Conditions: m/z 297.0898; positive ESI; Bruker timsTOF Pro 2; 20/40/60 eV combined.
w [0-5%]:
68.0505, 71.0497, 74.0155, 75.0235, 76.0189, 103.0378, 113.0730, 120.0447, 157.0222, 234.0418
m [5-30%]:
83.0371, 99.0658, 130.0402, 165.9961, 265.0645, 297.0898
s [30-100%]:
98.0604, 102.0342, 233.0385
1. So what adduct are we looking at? [M+H]+
2. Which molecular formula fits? C13H16N2O4S
3. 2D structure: C1(OC)CN(S(=O)(=O)c2ccc(C#N)cc2)CC1OC
